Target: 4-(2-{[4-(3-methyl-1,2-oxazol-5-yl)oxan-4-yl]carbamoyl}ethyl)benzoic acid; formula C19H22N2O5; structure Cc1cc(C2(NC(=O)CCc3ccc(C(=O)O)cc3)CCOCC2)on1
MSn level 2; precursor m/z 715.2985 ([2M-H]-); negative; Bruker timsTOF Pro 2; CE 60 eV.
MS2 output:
m/z:148.0769 relInt:6 assignment:C9H10NO-
m/z:152.0717 relInt:21 assignment:C8H10NO2-
m/z:181.0981 relInt:36 assignment:C9H13N2O2-
m/z:184.1133 relInt:15 assignment:C13H14N-
m/z:244.0971 relInt:9 assignment:C14H14NO3-
m/z:258.1132 relInt:12 assignment:C15H16NO3-
m/z:313.1543 relInt:11 assignment:C18H21N2O3-
m/z:357.1451 relInt:100 assignment:C19H21N2O5-
CCS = 274.4
